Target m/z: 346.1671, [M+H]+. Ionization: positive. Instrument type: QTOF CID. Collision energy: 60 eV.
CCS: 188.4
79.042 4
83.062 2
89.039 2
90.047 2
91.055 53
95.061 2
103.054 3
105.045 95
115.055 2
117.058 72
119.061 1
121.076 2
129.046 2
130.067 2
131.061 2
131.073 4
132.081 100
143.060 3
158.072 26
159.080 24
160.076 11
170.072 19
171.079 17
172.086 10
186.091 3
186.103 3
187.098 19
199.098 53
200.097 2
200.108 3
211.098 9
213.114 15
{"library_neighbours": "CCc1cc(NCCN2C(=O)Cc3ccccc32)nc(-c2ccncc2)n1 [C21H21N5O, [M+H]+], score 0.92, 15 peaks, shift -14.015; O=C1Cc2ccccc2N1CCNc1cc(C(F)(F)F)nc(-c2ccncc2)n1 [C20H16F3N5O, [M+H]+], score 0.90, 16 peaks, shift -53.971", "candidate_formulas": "C11H28ClN5O3S (-0.9 ppm), C9H24FN7O4S (+1.1 ppm), C20H19N5O (+2.5 ppm), C12H23N7O3S (+4.4 ppm), C17H25F2NO2S (+7.0 ppm); 46 CHNOPSFCl formulas within 10 ppm", "formula": "C20H19N5O", "fragments": "199.098 C11H11N4+, 132.081 C9H10N+, 117.058 C8H7N+, 105.045 C6H5N2+, 91.055 C7H7+", "groups": "lactam; benzene ring; pyridine; pyrimidine", "smiles": "Cc1cc(NCCN2C(=O)Cc3ccccc32)nc(-c2ccncc2)n1", "name": "1-(2-{[6-methyl-2-(pyridin-4-yl)pyrimidin-4-yl]amino}ethyl)-2,3-dihydro-1H-indol-2-one"}
